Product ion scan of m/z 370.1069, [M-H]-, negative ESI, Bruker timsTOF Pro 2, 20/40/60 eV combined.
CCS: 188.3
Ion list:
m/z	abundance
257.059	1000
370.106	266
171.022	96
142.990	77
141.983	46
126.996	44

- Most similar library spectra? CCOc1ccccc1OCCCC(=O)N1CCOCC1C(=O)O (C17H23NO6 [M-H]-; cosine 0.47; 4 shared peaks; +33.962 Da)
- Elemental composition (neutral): C17H22ClNO6
- Fragment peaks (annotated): 171.022 C8H8ClO2-
- Unsaturation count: 7
- Can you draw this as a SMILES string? C(=O)(O)C1COCCN1C(=O)c1cc(Cl)c(OCCC)c(OCC)c1
